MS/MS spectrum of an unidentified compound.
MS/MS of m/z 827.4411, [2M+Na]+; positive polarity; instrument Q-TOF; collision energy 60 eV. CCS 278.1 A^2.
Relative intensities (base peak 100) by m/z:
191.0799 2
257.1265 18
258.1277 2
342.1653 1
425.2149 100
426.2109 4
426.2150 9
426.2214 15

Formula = C21H30N4O4
Groups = amide; lactam; methoxy; urea; benzene ring; piperazine
Smiles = COc1cc(C(=O)N2CCN(C(=O)NC3CC(=O)N(CCC)C3)CC2)ccc1C
